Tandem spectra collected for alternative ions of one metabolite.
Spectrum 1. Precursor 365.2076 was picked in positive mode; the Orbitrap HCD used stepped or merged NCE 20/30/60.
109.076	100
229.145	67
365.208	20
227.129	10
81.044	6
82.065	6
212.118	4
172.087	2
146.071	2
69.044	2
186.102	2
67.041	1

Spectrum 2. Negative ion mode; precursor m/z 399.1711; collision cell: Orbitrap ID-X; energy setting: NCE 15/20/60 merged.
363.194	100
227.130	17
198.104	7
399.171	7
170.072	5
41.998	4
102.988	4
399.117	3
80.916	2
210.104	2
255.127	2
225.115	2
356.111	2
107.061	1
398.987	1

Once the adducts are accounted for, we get 364.2003 from 365.2076 as [M+H]+, 364.2017 from 399.1711 as [M+Cl]-.
From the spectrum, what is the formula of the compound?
C20H24N6O
Annotated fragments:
from the [M+Cl]- precursor, 363.194 C20H23N6O-; 227.130 C13H15N4-; 198.104 C12H12N3-; 170.072 C10H8N3-; 41.998 CNO-
Inferred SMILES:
CC(C)(C(=O)N1CCC(c2nc(-c3ccccc3)n[nH]2)CC1)c1cnc[nH]1
